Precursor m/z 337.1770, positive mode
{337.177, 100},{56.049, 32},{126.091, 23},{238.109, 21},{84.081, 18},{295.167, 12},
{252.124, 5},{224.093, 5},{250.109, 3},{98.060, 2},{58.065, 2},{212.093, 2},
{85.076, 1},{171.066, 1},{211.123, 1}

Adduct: [M+H]+
Candidate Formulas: C18H20N6O (-0.4 ppm), C18H28N2S2 (+1.0 ppm), C20H23F3O (-1.1 ppm), C15H21FN6O2 (-3.8 ppm), C17H24F4O2 (-4.5 ppm); 20 CHNOPSFCl formulas within 5 ppm
Formula: C18H20N6O
Fragments: 295.167 C16H19N6+; 238.109 C13H12N5+; 126.091 C7H12NO+; 84.081 C5H10N+; 56.049 C3H6N+
Groups: amide, benzene ring, pyrimidine
Smiles: CC(=O)N1CCCN(c2cc(-c3ccccc3)nc3ncnn23)CC1
Instrument: Orbitrap ID-X
Collision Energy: merged NCE 20/45/60
